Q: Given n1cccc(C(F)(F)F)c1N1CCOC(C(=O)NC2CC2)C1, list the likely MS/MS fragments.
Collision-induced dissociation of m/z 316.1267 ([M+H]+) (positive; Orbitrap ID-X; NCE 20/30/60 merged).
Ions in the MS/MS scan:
Big peaks, > 30 %:
231.0740 [C10H10F3N2O+],316.1268 [C14H17F3N3O2+]
Mid-size peaks, 5–30 %:
85.0520 [C4H7NO+],128.0304 [C6H4F2N+],169.0570 [C8H7F2N2+],175.0477 [C7H6F3N2+],189.0633 [C8H8F3N2+],203.0788 [C9H10F3N2+]
